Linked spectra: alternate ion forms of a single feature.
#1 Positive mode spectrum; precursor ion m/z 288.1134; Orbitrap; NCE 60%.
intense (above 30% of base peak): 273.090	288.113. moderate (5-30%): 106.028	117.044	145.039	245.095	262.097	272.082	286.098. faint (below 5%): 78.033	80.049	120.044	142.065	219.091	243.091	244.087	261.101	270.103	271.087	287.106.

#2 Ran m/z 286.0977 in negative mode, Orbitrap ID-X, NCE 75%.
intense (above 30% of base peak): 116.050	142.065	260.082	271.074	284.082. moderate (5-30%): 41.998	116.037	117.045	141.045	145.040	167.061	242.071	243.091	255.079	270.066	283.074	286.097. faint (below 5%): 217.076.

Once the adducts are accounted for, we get 287.1061 from 288.1134 as [M+H]+; 287.1050 from 286.0977 as [M-H]-.
formula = C18H13N3O
fragments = from the [M-H]- precursor, 271.074 C17H9N3O-; 260.082 C16H10N3O-; 242.071 C16H8N3-; 142.065 C10H8N-; 116.050 C8H6N-
class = Organoheterocyclic compounds > Indoles and derivatives
smiles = O=c1c2cnccc2cc2n1CCc1c-2[nH]c2ccccc12
name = Parvine
